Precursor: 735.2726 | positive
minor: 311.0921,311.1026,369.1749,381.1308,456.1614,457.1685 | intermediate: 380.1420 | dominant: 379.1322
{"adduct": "[2M+Na]+", "formula": "C17H20N6OS", "fragments": "379.1322 C17H20N6NaOS+", "instrument": "Bruker timsTOF Pro 2", "collision_energy": "40 eV", "ccs": "266.5"}
